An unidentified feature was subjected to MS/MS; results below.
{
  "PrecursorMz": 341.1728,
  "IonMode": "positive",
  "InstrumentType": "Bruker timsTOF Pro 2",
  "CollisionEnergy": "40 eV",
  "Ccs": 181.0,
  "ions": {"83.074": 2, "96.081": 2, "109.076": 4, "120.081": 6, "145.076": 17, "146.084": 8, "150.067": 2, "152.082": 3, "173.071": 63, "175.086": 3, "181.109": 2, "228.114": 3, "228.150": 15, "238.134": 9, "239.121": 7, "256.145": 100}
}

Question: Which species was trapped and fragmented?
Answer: [M+H]+
Question: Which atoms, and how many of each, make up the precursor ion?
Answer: C17H21N6O2+
Question: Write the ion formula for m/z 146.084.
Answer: C9H10N2+
Question: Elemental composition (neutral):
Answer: C17H20N6O2
Question: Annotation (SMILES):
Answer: Cc1ccc2nc(CN3CCCCC3c3nc(=O)[nH][nH]3)cc(=O)n2c1
